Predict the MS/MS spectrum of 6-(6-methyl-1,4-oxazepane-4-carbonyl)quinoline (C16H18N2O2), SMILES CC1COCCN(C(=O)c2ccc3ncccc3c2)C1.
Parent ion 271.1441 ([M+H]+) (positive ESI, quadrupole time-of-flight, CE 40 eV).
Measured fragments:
abundant (over 30%):
129.058 [C9H7N+],130.066 [C9H8N+],158.061 [C10H8NO+],271.144 [C16H19N2O2+]
less abundant (5 to 30%):
128.050 [C9H6N+],156.045 [C10H6NO+]
low abundance (up to 5%):
103.055,114.092 [C6H12NO+],143.074,156.081,172.077,173.072 [C10H9N2O+],185.072 [C11H9N2O+],199.087 [C12H11N2O+],215.082 [C12H11N2O2+]
